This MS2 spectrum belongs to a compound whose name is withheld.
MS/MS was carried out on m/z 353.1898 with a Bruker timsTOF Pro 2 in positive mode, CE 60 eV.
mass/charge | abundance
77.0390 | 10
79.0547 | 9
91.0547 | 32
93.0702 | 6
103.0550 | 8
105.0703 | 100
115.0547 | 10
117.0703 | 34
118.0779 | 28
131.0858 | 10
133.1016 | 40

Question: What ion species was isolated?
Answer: [M+H]+
Question: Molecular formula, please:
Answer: C18H28N2O3S
Question: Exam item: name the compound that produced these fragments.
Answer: 3-hydroxy-4-(4-{[4-(propan-2-yl)phenyl]methyl}piperazin-1-yl)-1lambda6-thiolane-1,1-dione
Question: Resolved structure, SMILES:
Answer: CC(C)c1ccc(CN2CCN(C3CS(=O)(=O)CC3O)CC2)cc1
